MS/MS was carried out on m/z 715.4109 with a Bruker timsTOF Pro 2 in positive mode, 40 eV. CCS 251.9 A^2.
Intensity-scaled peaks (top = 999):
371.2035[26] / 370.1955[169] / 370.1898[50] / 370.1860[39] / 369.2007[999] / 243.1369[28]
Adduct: [2M+Na]+
Neutral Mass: 346.2117
Formula: C17H26N6O2
Groups: amide; pyrazole
Smiles: CCn1nc(C)c(CC(=O)N(C)CC2OCCC2c2ncn[nH]2)c1C
